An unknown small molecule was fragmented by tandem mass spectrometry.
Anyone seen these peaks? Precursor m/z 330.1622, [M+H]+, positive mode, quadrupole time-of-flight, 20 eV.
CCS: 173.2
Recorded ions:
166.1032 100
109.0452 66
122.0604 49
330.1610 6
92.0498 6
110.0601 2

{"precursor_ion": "C18H21FN3O2+", "diagnostic_ions": "109.0452 = fluorobenzyl", "formula": "C18H20FN3O2", "rdbe": "10", "smiles": "n1cccc(CNC(=O)N(Cc2ccccc2F)C2CC2)c1OC"}
